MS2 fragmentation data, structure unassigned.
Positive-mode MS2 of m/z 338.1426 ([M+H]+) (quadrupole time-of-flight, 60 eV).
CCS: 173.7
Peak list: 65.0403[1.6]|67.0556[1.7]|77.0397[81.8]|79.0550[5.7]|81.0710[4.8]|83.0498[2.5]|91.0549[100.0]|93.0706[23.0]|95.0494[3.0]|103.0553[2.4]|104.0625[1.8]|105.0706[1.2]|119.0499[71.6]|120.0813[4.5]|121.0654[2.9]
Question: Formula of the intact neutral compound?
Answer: C17H23NO4S
Question: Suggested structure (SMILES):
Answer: CS(=O)(=O)Cc1ccccc1CNC(=O)C1CC12CCOCC2
